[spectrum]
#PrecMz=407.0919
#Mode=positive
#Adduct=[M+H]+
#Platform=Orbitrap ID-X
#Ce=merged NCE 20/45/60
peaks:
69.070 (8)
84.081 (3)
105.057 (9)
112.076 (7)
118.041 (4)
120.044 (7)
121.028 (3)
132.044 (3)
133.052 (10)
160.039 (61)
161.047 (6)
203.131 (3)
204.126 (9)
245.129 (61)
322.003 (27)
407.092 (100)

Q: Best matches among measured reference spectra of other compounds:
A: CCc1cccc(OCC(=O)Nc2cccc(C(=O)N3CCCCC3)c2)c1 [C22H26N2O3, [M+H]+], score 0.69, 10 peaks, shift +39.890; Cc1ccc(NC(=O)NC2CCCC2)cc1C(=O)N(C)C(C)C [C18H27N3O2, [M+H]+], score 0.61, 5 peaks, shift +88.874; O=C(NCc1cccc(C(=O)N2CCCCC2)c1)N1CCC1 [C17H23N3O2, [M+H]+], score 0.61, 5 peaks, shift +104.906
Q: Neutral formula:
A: C20H20Cl2N2O3
Q: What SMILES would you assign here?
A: O=C(COc1ccc(Cl)cc1Cl)Nc1ccc(C(=O)N2CCCCC2)cc1
